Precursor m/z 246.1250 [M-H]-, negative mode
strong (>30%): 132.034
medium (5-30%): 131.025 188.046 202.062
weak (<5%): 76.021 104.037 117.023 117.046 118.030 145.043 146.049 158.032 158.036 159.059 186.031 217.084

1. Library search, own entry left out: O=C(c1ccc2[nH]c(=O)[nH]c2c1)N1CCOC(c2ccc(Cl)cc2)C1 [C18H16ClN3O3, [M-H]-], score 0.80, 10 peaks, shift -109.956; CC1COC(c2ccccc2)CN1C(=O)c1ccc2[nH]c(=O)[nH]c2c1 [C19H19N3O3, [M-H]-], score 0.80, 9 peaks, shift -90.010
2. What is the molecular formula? C13H17N3O2
3. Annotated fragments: 202.062 C10H8N3O2-; 188.046 C9H6N3O2-; 146.049 C8H6N2O-; 132.034 C7H4N2O-; 131.025 C7H3N2O-
4. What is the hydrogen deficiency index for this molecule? 7
5. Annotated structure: C(C)N(C)C(=O)c1ccc2[nH]c(OCC)nc2c1
6. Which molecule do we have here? 2-ethoxy-N-ethyl-N-methyl-1H-1,3-benzodiazole-5-carboxamide
7. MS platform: Bruker timsTOF Pro 2
8. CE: 60 eV
9. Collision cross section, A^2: 163.1
